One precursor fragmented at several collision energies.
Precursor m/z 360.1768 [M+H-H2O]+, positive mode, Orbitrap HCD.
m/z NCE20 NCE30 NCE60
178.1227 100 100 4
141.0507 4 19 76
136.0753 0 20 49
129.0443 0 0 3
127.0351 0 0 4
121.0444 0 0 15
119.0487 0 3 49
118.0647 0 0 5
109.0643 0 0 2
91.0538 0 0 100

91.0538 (C7H7+) becomes the base peak at high energy, while 178.1227 (C11H16NO+) holds that role at low energy.
Fragment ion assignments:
178.1227 C11H16NO+; 141.0507 C8H7F2+; 136.0753 C8H10NO+; 121.0444 C8H6F+; 119.0487 C8H7O+; 91.0538 C7H7+
Molecular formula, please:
C21H25F2NO3
Candidate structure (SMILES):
CC(C)Oc1ccc(C(O)CNC(=O)CC(C)c2ccc(F)cc2F)cc1
